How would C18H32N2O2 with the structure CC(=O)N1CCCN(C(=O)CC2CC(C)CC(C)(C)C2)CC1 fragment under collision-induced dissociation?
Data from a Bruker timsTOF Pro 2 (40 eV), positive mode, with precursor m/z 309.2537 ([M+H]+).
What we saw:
strong (>30%): 100.0760 [C5H10NO+] 101.1076 [C5H13N2+] 123.1173 [C9H15+] 143.1187 [C7H15N2O+]
medium (5-30%): 81.0698 [C6H9+] 83.0858 [C6H11+] 84.0807 [C5H10N+] 126.0915 [C7H12NO+]
weak (<5%): 69.0699 [C5H9+] 72.0444 [C3H6NO+] 95.0856 [C7H11+] 107.0860 [C8H11+]
